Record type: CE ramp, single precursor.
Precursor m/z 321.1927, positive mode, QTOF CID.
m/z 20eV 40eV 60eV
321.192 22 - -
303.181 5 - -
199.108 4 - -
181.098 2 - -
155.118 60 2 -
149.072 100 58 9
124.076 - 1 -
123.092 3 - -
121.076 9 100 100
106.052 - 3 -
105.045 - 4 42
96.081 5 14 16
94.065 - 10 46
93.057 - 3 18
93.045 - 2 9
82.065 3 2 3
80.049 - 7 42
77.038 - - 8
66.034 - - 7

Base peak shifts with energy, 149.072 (C8H9N2O+) first, then 121.076 (C7H9N2+) at the top of the ramp.
- Which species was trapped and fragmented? [M+H]+
- Major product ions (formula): 155.118 C8H15N2O+, 149.072 C8H9N2O+, 121.076 C7H9N2+, 105.045 C6H5N2+, 96.081 C6H10N+, 94.065 C6H8N+, 93.057 C6H7N+, 80.049 C5H6N+
- What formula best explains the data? C16H24N4O3
- Connectivity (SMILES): OC1(CC(=O)NC)CCCN(C(=O)c2cnn(C)c2C2CC2)C1
